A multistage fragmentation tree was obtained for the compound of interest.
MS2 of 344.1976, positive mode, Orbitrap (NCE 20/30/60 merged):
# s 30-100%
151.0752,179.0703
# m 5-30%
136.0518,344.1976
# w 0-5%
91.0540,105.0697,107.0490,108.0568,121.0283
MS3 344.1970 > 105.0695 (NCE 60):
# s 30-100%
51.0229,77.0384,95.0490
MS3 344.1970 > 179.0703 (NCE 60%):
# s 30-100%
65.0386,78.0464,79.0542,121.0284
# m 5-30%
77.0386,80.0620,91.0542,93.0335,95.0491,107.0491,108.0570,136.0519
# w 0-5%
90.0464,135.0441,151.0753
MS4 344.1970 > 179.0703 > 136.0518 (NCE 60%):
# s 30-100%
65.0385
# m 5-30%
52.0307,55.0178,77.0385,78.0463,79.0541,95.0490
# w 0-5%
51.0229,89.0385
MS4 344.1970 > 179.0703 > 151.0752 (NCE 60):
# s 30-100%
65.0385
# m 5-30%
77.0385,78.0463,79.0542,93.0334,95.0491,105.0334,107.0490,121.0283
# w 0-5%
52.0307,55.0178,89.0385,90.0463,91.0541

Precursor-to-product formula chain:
C19H26N3O3+ -(C11H17N3O3)-> C8H9+
C19H26N3O3+ -(C9H15N3)-> C10H11O3+ -(C2H3O)-> C8H8O2+
C19H26N3O3+ -(C9H15N3)-> C10H11O3+ -(CO)-> C9H11O2+
1. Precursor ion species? [M+H]+
2. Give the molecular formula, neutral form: C19H25N3O3
3. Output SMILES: COc1cc(C)c(C(=O)N2CCCC2c2c(C)n[nH]c2C)cc1OC
